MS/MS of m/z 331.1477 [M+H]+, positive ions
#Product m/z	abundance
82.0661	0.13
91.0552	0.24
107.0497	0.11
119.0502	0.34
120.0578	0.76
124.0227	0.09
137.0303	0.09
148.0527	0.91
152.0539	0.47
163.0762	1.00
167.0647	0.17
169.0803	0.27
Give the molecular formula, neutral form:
C18H22N2O2S
SMILES:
CC(C)c1ccc(C(=O)N2CCC(c3nccs3)CC2)c(O)c1
Instrument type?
Bruker timsTOF Pro 2
Collision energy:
60 eV
Collision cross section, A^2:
182.5
